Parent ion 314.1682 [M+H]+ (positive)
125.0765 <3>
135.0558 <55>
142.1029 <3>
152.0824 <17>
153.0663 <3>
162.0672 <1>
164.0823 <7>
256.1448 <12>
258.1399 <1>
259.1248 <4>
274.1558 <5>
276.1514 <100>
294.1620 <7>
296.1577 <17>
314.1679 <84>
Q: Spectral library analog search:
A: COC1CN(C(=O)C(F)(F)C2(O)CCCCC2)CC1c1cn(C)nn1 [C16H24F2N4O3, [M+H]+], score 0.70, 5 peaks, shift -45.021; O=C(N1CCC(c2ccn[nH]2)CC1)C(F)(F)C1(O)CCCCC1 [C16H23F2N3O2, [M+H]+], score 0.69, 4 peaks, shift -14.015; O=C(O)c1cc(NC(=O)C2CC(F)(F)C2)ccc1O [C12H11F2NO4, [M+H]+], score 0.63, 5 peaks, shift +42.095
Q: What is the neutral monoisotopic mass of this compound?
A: 313.1602
Q: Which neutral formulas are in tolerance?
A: C15H21F2N3O2 (+2.4 ppm), C14H26ClF2NO2 (-3.5 ppm), C11H28N3O3PS (+6.5 ppm); 25 CHNOPSFCl formulas within 10 ppm
Q: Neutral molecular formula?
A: C15H21F2N3O2
Q: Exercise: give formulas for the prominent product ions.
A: 296.1577 C15H20F2N3O+, 256.1448 C15H18N3O+, 164.0823 C8H10N3O+, 152.0824 C7H10N3O+, 135.0558 C7H7N2O+
Q: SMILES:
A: O=C(NCC(F)(F)C1(O)CCCCC1)c1n[nH]c2c1CCC2
Q: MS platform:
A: Bruker timsTOF Pro 2
Q: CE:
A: 20 eV
Q: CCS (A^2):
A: 172.1
